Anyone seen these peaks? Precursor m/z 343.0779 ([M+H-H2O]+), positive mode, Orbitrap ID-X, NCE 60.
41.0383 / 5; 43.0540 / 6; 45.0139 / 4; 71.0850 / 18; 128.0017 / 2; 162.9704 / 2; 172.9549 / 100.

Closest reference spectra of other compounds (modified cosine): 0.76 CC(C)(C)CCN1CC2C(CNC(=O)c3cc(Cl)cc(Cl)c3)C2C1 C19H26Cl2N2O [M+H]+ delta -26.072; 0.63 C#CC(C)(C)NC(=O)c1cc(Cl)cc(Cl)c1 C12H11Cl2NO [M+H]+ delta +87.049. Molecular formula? C14H19BCl2N2O4. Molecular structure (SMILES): CC(C)CC(NC(=O)CNC(=O)c1cc(Cl)ccc1Cl)B(O)O. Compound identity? Ixazomib.
